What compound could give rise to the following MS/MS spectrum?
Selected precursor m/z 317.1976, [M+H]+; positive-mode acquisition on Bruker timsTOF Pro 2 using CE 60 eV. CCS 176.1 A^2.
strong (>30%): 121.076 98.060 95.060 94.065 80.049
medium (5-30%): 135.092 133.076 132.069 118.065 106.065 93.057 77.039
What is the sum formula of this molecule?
C17H24N4O2
Which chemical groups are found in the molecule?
amide; alcohol; pyrrolidine; pyrazole
Best-matching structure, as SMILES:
Cn1cc(C2CN(C(=O)CCCn3cccc3)CC2CO)cn1
